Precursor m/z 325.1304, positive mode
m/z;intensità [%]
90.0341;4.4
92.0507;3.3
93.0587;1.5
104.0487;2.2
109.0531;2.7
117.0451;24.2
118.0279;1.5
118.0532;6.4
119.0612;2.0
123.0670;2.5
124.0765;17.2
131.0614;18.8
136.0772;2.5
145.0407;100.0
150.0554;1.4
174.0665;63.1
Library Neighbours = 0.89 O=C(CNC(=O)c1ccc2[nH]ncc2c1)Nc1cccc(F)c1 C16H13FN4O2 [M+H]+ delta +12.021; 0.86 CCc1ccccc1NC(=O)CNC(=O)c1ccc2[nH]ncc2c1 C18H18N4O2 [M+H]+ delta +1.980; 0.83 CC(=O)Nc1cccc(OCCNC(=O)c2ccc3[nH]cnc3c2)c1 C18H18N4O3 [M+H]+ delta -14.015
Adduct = [M+H]+
Neutral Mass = 324.1222
Formula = C17H16N4O3
Smiles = COc1cccc(NC(=O)CNC(=O)c2ccc3[nH]ncc3c2)c1
Instrument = Bruker timsTOF Pro 2
Collision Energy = 40 eV
Ccs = 197.2
